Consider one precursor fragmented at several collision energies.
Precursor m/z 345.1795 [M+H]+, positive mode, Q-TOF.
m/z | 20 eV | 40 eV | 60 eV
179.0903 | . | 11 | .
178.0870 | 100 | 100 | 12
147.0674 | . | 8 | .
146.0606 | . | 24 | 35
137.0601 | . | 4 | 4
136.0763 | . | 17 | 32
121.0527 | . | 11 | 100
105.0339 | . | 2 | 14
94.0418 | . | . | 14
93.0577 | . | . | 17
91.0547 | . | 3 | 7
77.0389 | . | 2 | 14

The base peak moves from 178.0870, C10H12NO2+, at the lowest energy to 121.0527, C7H7NO+, at the highest.
Fragments	178.0870 C10H12NO2+, 146.0606 C9H8NO+, 121.0527 C7H7NO+, 105.0339 C7H5O+, 93.0577 C6H7N+, 77.0389 C6H5+
Formula	C17H23F3N2O2
Smiles	COc1ccc(CNC2CCC(C(F)(F)F)CC2)cc1NC(C)=O
